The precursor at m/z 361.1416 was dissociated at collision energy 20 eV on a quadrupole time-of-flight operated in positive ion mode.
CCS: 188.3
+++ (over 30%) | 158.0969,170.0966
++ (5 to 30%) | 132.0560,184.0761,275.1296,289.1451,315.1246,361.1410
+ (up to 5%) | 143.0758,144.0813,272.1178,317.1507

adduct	[M+H]+
neutral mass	360.1335
fragments	317.1507 C18H17N6+; 275.1296 C17H15N4+; 132.0560 C7H6N3+
neutral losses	CO2 (carbon dioxide) to 317.1507
formula	C19H16N6O2
groups	carboxylic acid; aniline nitrogen; nitrile; benzene ring; pyridine
smiles	Cc1c(C(=O)O)nnn1-c1cccc2c1CCN(c1ncccc1C#N)C2
